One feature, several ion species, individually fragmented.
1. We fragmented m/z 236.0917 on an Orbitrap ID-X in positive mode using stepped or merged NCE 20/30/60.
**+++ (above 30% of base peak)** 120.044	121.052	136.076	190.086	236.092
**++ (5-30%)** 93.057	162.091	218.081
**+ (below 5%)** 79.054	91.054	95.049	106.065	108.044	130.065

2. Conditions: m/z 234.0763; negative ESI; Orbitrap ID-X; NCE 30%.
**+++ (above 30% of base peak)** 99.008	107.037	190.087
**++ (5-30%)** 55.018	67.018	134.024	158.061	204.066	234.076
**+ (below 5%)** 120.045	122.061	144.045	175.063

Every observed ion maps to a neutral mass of 235.0844 from 236.0917 as [M+H]+; 235.0836 from 234.0763 as [M-H]-.
formula	C12H13NO4
fragments	from the [M-H]- precursor, 190.087 C11H12NO2-, 158.061 C10H8NO-, 134.024 C7H4NO2-, 107.037 C6H5NO-, 99.008 C4H3O3-
smiles	COc1ccccc1N1CC(C(=O)O)CC1=O
